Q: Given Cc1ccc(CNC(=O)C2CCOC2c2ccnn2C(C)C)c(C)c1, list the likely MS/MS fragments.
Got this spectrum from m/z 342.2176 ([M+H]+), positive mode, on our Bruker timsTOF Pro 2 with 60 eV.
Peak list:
77.039 6
79.055 2
81.045 8
91.055 31
93.071 3
94.066 6
103.055 8
104.061 8
115.055 3
117.070 11
119.086 100
121.077 15
CCS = 188.5
